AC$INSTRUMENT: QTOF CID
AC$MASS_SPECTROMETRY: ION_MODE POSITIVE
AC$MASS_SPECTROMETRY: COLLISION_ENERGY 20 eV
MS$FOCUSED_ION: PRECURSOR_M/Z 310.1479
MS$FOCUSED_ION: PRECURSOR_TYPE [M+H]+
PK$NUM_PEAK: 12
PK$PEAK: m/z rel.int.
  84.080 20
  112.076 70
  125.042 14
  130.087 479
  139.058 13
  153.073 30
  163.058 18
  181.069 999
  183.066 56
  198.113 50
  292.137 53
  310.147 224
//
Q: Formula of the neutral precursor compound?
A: C16H23NO3S
Q: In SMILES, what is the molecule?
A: Cc1cc(CCCC(=O)N2CCCC(C(=O)O)C2)c(C)s1
